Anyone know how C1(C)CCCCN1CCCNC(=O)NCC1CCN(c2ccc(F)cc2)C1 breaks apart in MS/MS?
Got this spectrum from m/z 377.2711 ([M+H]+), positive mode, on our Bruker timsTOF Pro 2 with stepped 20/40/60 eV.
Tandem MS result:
183.1502;1000 (C10H19N2O+)
377.2720;661 (C21H34FN4O+)
278.1673;163 (C15H21FN3O+)
221.1096;114 (C12H14FN2O+)
176.0881;106 (C11H11FN+)
139.0873;68 (C7H11N2O+)
CCS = 187.1
